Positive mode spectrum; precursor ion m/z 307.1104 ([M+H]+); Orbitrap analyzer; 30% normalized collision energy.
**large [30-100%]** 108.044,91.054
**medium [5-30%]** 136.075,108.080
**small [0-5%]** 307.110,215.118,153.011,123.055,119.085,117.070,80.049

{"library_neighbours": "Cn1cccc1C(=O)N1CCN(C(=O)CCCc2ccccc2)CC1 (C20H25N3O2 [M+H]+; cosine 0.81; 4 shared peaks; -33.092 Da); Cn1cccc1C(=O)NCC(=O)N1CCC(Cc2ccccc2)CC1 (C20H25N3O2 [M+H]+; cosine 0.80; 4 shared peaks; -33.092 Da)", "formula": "C15H18N2O3S", "precursor_ion": "C15H19N2O3S+", "diagnostic_ions": "91.054 = benzyl/tropylium", "groups": "sulfonamide, benzene ring, pyridine", "name": "N-[(2-ETHOXYPYRIDIN-3-YL)METHYL]-1-PHENYLMETHANESULFONAMIDE", "smiles": "CCOc1ncccc1CNS(=O)(=O)Cc1ccccc1"}
